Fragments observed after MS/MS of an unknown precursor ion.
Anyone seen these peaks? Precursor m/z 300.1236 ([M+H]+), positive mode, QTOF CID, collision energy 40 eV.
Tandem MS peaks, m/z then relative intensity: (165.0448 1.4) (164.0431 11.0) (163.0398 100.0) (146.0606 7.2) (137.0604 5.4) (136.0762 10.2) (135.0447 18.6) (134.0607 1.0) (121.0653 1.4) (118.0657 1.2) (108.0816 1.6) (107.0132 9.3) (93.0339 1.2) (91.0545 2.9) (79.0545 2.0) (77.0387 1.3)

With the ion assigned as [M+H]+, the free molecule has mass 300.1236 - 1.0073 = 299.1163.
33 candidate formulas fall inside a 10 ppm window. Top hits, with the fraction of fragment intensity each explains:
C17H17NO4 +1.9 ppm, 93%
C14H18FNO5 -1.9 ppm, 93%
C11H18N5O3P +5.3 ppm, 93%
C10H14FN7O3 +7.0 ppm, 93%
Coverage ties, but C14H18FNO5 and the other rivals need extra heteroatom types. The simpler C17H17NO4 is right (+1.9 ppm; RDBE 10).
Main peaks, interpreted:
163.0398 C9H7O3+, loss of C8H11NO
146.0606 C9H8NO+, loss of C8H10O3
137.0604 C8H9O2+, loss of C9H9NO2
136.0762 C8H10NO+, loss of C9H8O3
135.0447 C8H7O2+, loss of C9H11NO2
107.0132 C6H3O2+, loss of C11H15NO2
Candidate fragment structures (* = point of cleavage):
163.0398 *C(=O)c1ccc2c(c1)OCCO2
146.0606 *C(=O)Nc1ccc(*)cc1CC
137.0604 *c1ccc2c(c1)OCCO2
136.0762 *Nc1ccc(O)cc1CC
Solution: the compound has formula C17H17NO4 and SMILES O=C(Nc1ccc(O)cc1CC)c1ccc2c(c1)OCCO2.
